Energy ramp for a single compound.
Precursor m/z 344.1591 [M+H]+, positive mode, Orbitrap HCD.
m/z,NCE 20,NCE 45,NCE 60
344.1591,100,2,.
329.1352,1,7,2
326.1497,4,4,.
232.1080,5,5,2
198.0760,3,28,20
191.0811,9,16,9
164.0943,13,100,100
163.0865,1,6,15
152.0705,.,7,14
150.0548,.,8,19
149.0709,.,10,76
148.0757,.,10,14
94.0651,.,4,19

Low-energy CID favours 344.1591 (C18H22N3O4+), whereas high-energy CID favours 164.0943 (C9H12N2O+).
Fragments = 191.0811 C10H11N2O2+; 164.0943 C9H12N2O+; 163.0865 C9H11N2O+; 152.0705 C8H10NO2+; 150.0548 C8H8NO2+; 149.0709 C8H9N2O+; 148.0757 C9H10NO+; 94.0651 C6H8N+
Formula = C18H21N3O4
Smiles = CN1CCOc2ccc(NC(=O)c3coc(C4CCOCC4)n3)cc21
